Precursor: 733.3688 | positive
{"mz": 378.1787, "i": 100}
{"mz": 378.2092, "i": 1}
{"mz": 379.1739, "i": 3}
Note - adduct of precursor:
[2M+Na]+
From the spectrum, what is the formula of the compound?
C20H25N3O3
Q: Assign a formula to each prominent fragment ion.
378.1787 C20H25N3NaO3+
Rings/DBs:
10
Instrument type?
Bruker timsTOF Pro 2
Which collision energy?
40 eV
CCS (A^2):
282.8
